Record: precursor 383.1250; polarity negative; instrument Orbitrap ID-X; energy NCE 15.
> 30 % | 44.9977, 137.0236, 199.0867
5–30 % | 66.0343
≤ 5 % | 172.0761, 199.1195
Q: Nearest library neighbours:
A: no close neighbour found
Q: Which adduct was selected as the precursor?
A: [M+HCOO]-
Q: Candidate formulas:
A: C19H18N2O4 (+0.4 ppm), C11H20ClFN6O3 (-0.4 ppm), C13H23ClF4O3 (-1.1 ppm), C17H23O5P (-4.5 ppm); 38 CHNOPSFCl formulas within 5 ppm
Q: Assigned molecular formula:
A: C19H18N2O4
Q: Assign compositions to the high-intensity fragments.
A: 66.0343 C4H4N-; 44.9977 CHO2-
Q: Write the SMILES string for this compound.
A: Cc1ccccc1NC(=O)NCC#CCOc1ccc2c(c1)OCO2
